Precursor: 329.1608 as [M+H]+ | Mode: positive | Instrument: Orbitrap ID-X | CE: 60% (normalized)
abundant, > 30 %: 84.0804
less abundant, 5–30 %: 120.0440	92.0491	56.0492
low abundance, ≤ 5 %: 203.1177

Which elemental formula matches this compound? C17H20N4O3. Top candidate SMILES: COc1nccnc1OC1CCCN(C(=O)Cc2cccnc2)C1.
